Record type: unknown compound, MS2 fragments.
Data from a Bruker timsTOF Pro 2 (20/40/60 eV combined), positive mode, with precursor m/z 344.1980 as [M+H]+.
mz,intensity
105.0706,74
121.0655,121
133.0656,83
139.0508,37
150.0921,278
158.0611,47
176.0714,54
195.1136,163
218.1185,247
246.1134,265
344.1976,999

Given [M+H]+, one obtains M = 344.1980 - 1.0073 = 343.1907 Da.
Candidate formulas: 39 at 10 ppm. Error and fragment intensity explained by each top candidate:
C19H25N3O3 +3.3 ppm, 100%
C14H26ClN7O +5.8 ppm, 94%
C13H26N7O2P +6.3 ppm, 81%
C12H22FN9O2 +7.8 ppm, 77%
C19H25N3O3 accounts for the largest share of fragment intensity and is selected (+3.3 ppm, RDBE 9).
Fragment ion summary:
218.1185 C13H16NO2+, loss of C6H10N2O
195.1136 C10H15N2O2+, loss of C9H11NO
176.0714 C10H10NO2+, loss of C9H16N2O
150.0921 C9H12NO+, loss of C10H14N2O2
133.0656 C9H9O+, loss of C10H17N3O2
121.0655 C8H9O+, loss of C11H17N3O2
105.0706 C8H9+, loss of C11H17N3O3
Parts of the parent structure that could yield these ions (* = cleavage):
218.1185 *CCCC(=O)N1CCc2ccc(O)cc2C1
195.1136 *C(=O)CCCc1nc(C(C)(C)C)no1
176.0714 *C(=O)N1CCc2ccc(O)cc2C1
150.0921 *N1CCc2ccc(O)cc2C1
Best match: 4-(3-tert-butyl-1,2,4-oxadiazol-5-yl)-1-(7-hydroxy-1,2,3,4-tetrahydroisoquinolin-2-yl)butan-1-one (C19H25N3O3), SMILES CC(C)(C)c1noc(CCCC(=O)N2CCc3ccc(O)cc3C2)n1
